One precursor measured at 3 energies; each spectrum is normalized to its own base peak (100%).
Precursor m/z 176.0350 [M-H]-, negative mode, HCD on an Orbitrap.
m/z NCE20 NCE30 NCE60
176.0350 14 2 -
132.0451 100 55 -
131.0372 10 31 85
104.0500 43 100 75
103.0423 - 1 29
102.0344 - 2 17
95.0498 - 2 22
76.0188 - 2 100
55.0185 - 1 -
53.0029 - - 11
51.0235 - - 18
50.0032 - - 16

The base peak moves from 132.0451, C8H6NO-, at the lowest energy to 76.0188, C5H2N-, at the highest.
Candidate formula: C9H7NO3. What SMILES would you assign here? O=C(O)c1ccc(-c2ccco2)[nH]1.
